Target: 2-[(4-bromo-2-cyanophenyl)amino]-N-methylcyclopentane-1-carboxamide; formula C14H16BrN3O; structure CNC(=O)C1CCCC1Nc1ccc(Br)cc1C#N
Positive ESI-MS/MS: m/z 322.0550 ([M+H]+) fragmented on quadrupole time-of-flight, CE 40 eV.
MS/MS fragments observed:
strong	263.018 [C12H12BrN2+], 248.993 [C12H10BrO+], 246.995, 245.992 [C12H9BrN+], 235.994 [C10H9BrN2+], 222.951, 206.956 [C8H4BrN2+], 196.960, 184.099 [C12H12N2+], 183.092 [C12H11N2+], 167.073 [C12H9N+], 157.086, 155.061 [C10H7N2+]
medium	194.955 [C7H4BrN2+], 98.097 [C6H12N+]
Collision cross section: 164.9
